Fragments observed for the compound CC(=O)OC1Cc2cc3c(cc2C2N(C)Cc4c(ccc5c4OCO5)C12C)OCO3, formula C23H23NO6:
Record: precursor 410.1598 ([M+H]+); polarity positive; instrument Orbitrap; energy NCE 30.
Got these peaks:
> 30 %:
135.044 [C8H7O2+], 190.086 [C11H12NO2+], 289.086 [C19H13O3+], 319.096 [C20H15O4+], 321.112 [C20H17O4+], 350.138 [C21H20NO4+]
5–30 %:
177.054 [C10H9O3+], 202.086 [C12H12NO2+], 261.091 [C18H13O2+], 293.081 [C18H13O4+], 304.073 [C19H12O4+], 410.160 [C23H24NO6+]
